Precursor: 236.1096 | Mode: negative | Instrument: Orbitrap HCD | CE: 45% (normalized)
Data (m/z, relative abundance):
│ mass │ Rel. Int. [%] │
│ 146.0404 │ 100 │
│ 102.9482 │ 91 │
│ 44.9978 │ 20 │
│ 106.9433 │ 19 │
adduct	[M-H]-
candidate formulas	C6H16FN7S (-1.3 ppm), C13H16FNO2 (+1.6 ppm), C10H17F2NO3 (-3.3 ppm)
formula	C13H16FNO2
smiles	O=C(O)C1CCCCN1Cc1ccc(F)cc1
